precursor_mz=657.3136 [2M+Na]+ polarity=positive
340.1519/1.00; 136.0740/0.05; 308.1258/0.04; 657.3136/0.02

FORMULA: C18H23NO4
GROUPS: carboxylic acid, amide, methoxy, benzene ring, pyrrolidine
SMILES: COCC1(C(=O)O)CCCN1C(=O)Cc1ccc2c(c1)CCC2
INSTRUMENT: Bruker timsTOF Pro 2
COLLISION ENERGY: stepped 20/40/60 eV
CCS: 236.7
